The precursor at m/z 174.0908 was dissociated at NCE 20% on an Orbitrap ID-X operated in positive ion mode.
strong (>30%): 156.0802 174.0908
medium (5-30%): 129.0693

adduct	[M+H-H2O]+
formula	C11H13NO2
fragments	156.0802 C11H10N+, 129.0693 C10H9+
rdbe	6
smiles	O=C(O)c1ccccc1N1CCCC1
